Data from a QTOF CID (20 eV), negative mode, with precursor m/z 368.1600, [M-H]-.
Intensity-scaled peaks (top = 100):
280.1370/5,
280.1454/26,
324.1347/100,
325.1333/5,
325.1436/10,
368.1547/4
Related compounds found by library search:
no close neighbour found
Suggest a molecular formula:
C18H22F3N3O2
Assign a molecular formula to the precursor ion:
C18H21F3N3O2-
Can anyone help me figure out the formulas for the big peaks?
324.1347 C16H17F3N3O-; 280.1454 C17H18N3O-
Write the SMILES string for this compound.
Cc1cccc2[nH]cc(CCNC(=O)N3CCC(O)(C(F)(F)F)CC3)c12
Common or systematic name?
4-hydroxy-N-[2-(4-methyl-1H-indol-3-yl)ethyl]-4-(trifluoromethyl)piperidine-1-carboxamide
